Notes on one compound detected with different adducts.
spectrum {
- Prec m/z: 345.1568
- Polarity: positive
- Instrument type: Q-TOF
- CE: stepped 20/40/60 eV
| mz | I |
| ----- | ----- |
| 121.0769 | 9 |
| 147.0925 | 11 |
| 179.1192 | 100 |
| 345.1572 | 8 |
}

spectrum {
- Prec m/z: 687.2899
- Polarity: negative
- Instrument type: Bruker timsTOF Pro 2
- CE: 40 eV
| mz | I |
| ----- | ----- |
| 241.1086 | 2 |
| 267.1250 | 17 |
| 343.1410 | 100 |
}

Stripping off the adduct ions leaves 344.1495 from 345.1568 as [M+H]+; 344.1486 from 687.2899 as [2M-H]-.
Formula	C17H20N4O4
Fragments	from the [M+H]+ precursor, 179.1192 C10H15N2O+; 147.0925 C9H11N2+; 121.0769 C7H9N2+
Smiles	COCCn1cc2c(n1)C(NC(=O)c1cncc(C(=O)O)c1)CCC2
Name	5-{[2-(2-methoxyethyl)-4,5,6,7-tetrahydro-2H-indazol-7-yl]carbamoyl}pyridine-3-carboxylic acid
